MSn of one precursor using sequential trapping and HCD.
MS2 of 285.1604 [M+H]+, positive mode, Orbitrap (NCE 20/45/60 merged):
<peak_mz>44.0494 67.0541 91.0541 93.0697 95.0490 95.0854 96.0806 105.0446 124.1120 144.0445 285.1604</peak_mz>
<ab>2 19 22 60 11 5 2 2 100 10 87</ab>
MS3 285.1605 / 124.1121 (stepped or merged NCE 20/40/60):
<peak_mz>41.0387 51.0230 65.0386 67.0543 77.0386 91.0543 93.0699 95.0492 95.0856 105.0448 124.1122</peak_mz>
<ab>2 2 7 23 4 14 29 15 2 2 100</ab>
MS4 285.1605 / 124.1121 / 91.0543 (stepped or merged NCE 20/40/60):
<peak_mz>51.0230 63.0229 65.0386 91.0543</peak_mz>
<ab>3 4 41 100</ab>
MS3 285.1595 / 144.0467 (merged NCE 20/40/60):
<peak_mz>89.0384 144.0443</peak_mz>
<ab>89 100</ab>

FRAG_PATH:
C17H21N2O2+, minus C9H7NO2 gives C8H14N+, minus CH7N gives C7H7+
Formula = C17H20N2O2
Class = Organoheterocyclic compounds > Indoles and derivatives > Indolecarboxylic acids and derivatives
Smiles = CN1C2CCC1CC(OC(=O)c1c[nH]c3ccccc13)C2
Name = tropisetron
